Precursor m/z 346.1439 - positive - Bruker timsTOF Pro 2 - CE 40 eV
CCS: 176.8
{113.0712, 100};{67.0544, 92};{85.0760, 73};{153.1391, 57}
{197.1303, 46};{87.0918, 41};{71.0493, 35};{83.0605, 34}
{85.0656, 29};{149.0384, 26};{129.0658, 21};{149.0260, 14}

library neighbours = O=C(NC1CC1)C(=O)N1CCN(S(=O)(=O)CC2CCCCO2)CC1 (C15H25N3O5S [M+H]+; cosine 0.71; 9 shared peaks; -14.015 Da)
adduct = [M+H]+
neutral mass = 345.1358
candidate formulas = C14H29ClFNOS2 (+0.9 ppm), C14H23N3O5S (+2.3 ppm), C17H20ClN5O (+2.9 ppm); 64 CHNOPSFCl formulas within 10 ppm
formula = C14H23N3O5S
fragments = 129.0658 C5H9N2O2+, 113.0712 C5H9N2O+, 87.0918 C4H11N2+, 85.0760 C4H9N2+, 85.0656 C5H9O+, 83.0605 C4H7N2+, 71.0493 C4H7O+, 67.0544 C5H7+
rdbe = 5
smiles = O=C(NC1CC1)C(=O)N1CCN(S(=O)(=O)CC2CCCO2)CC1
